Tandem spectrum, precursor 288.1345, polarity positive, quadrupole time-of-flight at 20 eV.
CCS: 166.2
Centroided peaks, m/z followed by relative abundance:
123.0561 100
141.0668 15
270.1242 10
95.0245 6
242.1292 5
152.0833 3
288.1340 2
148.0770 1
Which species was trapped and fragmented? [M+H]+
Anyone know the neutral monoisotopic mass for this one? 287.1270
Parent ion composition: C15H18N3O3+
What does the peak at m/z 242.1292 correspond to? C14H16N3O+
What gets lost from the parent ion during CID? H2O (water) to 270.1242; CH2O2 (formic acid (or H2O + CO)) to 242.1292
What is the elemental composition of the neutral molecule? C15H17N3O3
Sum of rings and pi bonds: 9
What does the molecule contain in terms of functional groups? carboxylic acid; amide; benzene ring; pyrazole
Structural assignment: CCn1cc(C(=O)NCC(C(=O)O)c2ccccc2)cn1
